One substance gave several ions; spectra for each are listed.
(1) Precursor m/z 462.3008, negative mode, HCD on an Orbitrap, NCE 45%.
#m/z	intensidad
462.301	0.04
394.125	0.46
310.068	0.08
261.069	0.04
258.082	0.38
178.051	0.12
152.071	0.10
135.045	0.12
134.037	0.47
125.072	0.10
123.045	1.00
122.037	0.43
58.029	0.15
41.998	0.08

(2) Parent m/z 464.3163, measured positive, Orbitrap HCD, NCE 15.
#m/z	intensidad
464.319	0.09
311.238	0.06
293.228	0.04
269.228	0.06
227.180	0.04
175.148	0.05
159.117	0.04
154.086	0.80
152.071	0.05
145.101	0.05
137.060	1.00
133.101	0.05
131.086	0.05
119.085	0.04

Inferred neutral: 463.3081 from 462.3008 as [M-H]-, 463.3090 from 464.3163 as [M+H]+
Question: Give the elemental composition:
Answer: C30H41NO3
Question: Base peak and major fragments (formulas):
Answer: from the [M+H]+ precursor, 311.238 C22H31O+, 269.228 C20H29+, 154.086 C8H12NO2+, 152.071 C8H10NO2+, 137.060 C8H9O2+
Question: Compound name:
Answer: dopamine-C22:6
Question: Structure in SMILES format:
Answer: C(=CCC=CCC=CCC=CCC=CCC)CC=CCCC(=O)NCCc1ccc(O)c(O)c1
